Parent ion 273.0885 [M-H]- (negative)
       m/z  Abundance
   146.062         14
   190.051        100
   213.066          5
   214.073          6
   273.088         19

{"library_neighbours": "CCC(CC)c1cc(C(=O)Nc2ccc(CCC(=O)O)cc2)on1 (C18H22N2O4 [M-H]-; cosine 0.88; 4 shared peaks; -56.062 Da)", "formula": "C14H14N2O4", "precursor_ion": "C14H13N2O4-", "fragments": "214.073 C12H10N2O2-; 190.051 C10H8NO3-; 146.062 C9H8NO-", "rdbe": "9", "groups": "carboxylic acid, amide, benzene ring", "smiles": "Cc1cc(C(=O)Nc2ccc(CCC(=O)O)cc2)on1", "instrument": "Bruker timsTOF Pro 2", "collision_energy": "20 eV", "ccs": "169.7"}
